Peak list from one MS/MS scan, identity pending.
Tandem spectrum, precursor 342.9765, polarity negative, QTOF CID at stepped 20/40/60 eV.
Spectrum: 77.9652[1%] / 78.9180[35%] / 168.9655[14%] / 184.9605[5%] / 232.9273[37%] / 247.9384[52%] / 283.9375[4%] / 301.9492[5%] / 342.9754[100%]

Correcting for [M-H]-, the parent compound comes out at 342.9765 + 1.0073 = 343.9838 Da.
Elemental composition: C12H13BrN2O3S, +2.2 ppm, RDBE 7.
Can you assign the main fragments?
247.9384 C7H7BrNO2S-, loss of C5H5NO
232.9273 C7H6BrO2S-, loss of C5H6N2O
168.9655 C7H6Br-, loss of C5H6N2O3S
78.9180 Br-, loss of C12H12N2O3S; bromide
Observed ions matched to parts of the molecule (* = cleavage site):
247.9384 *NS(=O)(=O)c1ccc(Br)cc1C
232.9273 *S(=O)(=O)c1ccc(Br)cc1C
168.9655 *c1ccc(Br)cc1C
Taken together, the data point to Cc1cc(CNS(=O)(=O)c2ccc(Br)cc2C)on1 (C12H13BrN2O3S).
